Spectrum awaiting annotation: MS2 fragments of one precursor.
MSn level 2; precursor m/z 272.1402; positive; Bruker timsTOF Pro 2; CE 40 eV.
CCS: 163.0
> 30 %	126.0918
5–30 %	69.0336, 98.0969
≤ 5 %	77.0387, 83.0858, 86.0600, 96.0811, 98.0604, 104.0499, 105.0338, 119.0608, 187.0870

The [M+H]+ assignment implies a neutral mass of 272.1402 - 1.0073 = 271.1329 Da.
Mass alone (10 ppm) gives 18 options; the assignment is C15H17N3O2, error +3.1 ppm, RDBE 9.
Main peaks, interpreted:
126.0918 C7H12NO+, loss of C8H6N2O
119.0608 C7H7N2+, loss of C8H11NO2
98.0969 C6H12N+, loss of C9H6N2O2
77.0387 C6H5+, loss of C9H13N3O2; phenyl
69.0336 C4H5O+, loss of C11H13N3O
These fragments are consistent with 1-[1-(5-phenyl-1,3,4-oxadiazol-2-yl)propyl]pyrrolidin-2-one, C15H17N3O2 (c1ccccc1-c1nnc(C(CC)N2CCCC2=O)o1).
